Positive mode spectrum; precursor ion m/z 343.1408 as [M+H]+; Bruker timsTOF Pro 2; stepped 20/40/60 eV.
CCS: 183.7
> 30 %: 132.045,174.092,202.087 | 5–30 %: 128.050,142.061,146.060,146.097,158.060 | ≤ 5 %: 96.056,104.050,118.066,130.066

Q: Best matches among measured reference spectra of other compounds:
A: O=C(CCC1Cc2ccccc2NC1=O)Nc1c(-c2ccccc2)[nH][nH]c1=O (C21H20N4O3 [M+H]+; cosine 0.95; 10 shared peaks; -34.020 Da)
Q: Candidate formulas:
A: C17H18N4O4 (+2.1 ppm), C13H23FO9 (+2.7 ppm), C14H22N4O4S (-7.8 ppm), C13H20FN6O2P (-10.0 ppm); 66 CHNOPSFCl formulas within 10 ppm
Q: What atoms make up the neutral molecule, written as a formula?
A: C17H18N4O4
Q: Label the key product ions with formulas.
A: 202.087 C12H12NO2+, 174.092 C11H12NO+, 158.060 C10H8NO+, 146.060 C9H8NO+, 132.045 C8H6NO+
Q: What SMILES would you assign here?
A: O=C(O)Cn1ccc(NC(=O)CCC2Cc3ccccc3NC2=O)n1
